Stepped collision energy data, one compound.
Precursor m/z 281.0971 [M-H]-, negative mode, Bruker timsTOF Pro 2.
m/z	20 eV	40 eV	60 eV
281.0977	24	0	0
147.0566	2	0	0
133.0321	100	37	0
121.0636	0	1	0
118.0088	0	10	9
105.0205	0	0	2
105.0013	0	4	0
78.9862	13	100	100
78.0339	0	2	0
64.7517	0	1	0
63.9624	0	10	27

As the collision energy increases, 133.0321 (C5H9O2S-) gives way to 78.9862 (CH3O2S-) as the dominant ion.
{"fragments": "133.0321 C5H9O2S-; 118.0088 C4H6O2S-; 78.9862 CH3O2S-; 63.9624 O2S-", "formula": "C13H18N2O3S", "smiles": "CC(NC(=O)C1(S(C)(=O)=O)CCC1)c1cccnc1"}
